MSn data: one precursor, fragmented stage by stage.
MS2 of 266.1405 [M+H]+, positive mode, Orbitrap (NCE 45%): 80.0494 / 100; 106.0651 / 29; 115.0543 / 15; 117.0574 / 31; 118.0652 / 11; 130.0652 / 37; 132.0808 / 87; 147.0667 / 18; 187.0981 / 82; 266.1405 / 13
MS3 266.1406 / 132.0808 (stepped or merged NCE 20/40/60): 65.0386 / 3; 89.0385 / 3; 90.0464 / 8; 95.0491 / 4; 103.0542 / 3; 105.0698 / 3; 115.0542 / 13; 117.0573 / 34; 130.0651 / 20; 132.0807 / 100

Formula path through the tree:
C15H16N5+, minus C6H6N4 gives C9H10N+
formula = C15H15N5
smiles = Cc1cc(C#N)nc(N2CCCC2c2cccnc2)n1
